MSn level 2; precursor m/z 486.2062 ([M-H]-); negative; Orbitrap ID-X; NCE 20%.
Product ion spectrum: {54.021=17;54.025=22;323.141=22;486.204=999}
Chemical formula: C26H26FN7O2
Structure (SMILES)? C=CC(=O)Nc1cccc(Oc2nc(Nc3ccc(N4CCN(C)CC4)c(F)c3)nc3[nH]ccc23)c1
Title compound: Avitinib
